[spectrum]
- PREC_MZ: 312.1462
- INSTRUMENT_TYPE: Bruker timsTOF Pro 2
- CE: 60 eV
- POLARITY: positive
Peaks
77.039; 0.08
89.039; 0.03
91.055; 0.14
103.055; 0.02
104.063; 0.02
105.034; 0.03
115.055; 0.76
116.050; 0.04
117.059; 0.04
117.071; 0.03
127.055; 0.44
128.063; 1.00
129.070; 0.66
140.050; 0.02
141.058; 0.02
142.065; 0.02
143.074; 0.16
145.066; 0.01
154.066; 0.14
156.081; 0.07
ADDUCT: [M+H]+
NEUTRAL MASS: 311.1382
PRECURSOR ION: C16H18N5O2+
FRAGMENTS: 154.066 C11H8N+, 143.074 C10H9N+, 129.070 C10H9+, 128.063 C10H8+, 127.055 C10H7+, 115.055 C9H7+, 91.055 C7H7+, 77.039 C6H5+
DIAGNOSTIC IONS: 91.055 = benzyl/tropylium, 77.039 = phenyl
FORMULA: C16H17N5O2
RDBE: 11
GROUPS: nitrile; urea; benzene ring; pyrrolidine
SMILES: Cc1nonc1CNC(=O)N1CC(C#N)C(c2ccccc2)C1
NAME: (3S,4R)-3-cyano-N-[(4-methyl-1,2,5-oxadiazol-3-yl)methyl]-4-phenylpyrrolidine-1-carboxamide
